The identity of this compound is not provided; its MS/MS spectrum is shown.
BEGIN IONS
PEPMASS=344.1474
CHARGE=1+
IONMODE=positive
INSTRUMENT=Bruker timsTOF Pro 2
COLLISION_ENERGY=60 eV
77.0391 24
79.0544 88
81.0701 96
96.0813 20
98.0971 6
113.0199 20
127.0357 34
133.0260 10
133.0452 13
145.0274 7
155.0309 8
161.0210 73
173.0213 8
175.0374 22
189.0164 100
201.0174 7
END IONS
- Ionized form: [M+H]+
- Formula: C17H20F3NO3
- Annotation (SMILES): C=CCOc1ccc(C(F)(F)F)cc1C(=O)NC1CCC(O)CC1
- Which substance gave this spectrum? N-(4-hydroxycyclohexyl)-2-(prop-2-en-1-yloxy)-5-(trifluoromethyl)benzamide
